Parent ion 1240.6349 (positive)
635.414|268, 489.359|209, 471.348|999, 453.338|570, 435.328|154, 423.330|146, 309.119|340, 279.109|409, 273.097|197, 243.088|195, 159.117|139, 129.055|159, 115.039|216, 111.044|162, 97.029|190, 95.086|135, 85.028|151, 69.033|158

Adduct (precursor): [M+NH4]+
What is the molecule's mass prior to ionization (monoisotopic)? 1222.5982
Which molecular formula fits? C58H94O27
Going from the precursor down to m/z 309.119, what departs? C46H77NO18
How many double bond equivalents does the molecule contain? 12
What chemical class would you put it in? Lipids and lipid-like molecules > Prenol lipids
What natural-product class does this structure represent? Terpenoids; Triterpenoids
What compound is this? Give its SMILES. CC1OC(OC2C(OC(=O)C34CCC(C)(C)CC3C3=CCC5C6(C)CC(O)C(OC7OC(CO)C(O)C(O)C7O)C(C)(CO)C6CCC5(C)C3(C)CC4)OC(CO)C(O)C2O)C(O)C(OC2OCC(O)(CO)C2O)C1OC1OCC(O)C(O)C1O
What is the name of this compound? Polygalasaponin V
Source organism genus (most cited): Polygala
MS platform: Orbitrap ID-X
Which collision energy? NCE 15/20/60 merged
